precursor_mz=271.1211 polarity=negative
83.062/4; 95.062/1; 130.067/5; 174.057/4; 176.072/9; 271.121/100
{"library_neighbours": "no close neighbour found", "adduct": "[M-H]-", "formula": "C14H16N4O2", "smiles": "Cn1cc(CN2Cc3ccccc3CC2C(=O)O)nn1", "instrument": "Orbitrap ID-X", "collision_energy": "NCE 20%"}
